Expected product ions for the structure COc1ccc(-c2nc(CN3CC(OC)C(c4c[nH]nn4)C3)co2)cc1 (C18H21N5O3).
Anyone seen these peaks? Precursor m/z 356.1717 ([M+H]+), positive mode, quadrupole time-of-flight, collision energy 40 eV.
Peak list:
118.0420 7
133.0653 100
160.0761 15
188.0713 7
